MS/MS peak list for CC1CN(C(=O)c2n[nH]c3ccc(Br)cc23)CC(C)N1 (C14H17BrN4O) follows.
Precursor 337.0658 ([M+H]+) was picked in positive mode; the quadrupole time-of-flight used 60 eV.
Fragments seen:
**S, over 30%** 116.0377 [C7H4N2+]; 143.0488; 167.9451; 194.9563 [C7H4BrN2+]; 222.9506 [C8H4BrN2O+]
**M, 5 to 30%** 166.9496; 221.9668 [C8H5BrN3+]
